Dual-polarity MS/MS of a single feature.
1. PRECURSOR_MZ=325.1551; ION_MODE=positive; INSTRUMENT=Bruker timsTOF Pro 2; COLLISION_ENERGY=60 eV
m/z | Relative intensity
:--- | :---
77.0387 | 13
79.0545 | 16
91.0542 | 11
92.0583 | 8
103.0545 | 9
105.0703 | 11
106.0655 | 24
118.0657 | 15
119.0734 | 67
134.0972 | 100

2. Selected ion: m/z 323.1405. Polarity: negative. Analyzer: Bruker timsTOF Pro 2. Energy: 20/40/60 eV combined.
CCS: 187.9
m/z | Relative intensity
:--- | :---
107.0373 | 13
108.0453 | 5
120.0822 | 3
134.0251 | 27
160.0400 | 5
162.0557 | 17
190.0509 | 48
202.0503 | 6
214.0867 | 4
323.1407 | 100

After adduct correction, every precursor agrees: 324.1478 from 325.1551 as [M+H]+; 324.1478 from 323.1405 as [M-H]-.
Q: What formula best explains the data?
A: C19H20N2O3
Q: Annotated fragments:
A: from the [M-H]- precursor, 202.0503 C11H8NO3-; 190.0509 C10H8NO3-; 162.0557 C9H8NO2-; 134.0251 C7H4NO2-; 107.0373 C6H5NO-
Q: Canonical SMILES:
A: CCc1ccc(N2CC(C(=O)Nc3ccc(O)cc3)CC2=O)cc1
